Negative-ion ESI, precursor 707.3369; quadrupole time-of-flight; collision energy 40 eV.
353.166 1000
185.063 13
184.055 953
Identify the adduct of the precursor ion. [2M-H]-. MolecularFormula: C16H26N4O3S. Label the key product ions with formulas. 184.055 C7H10N3OS-. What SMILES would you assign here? O=C(NCC1(O)CCCCCC1)Nc1nnc(C2CCOCC2)s1.
